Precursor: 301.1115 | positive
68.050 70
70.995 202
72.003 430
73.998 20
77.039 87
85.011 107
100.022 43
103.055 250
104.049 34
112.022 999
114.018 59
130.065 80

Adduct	[M+H]+
Neutral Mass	300.1045
Formula	C15H16N4OS
Fragments	130.065 C9H8N+, 112.022 C5H6NS+, 104.049 C7H6N+, 103.055 C8H7+, 100.022 C4H6NS+, 77.039 C6H5+
Groups	nitrile, urea, benzene ring, thiazole
Smiles	Cc1csc(CNC(=O)NC(C)c2ccc(C#N)cc2)n1
Instrument	Bruker timsTOF Pro 2
Collision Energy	60 eV
Ccs	173.1
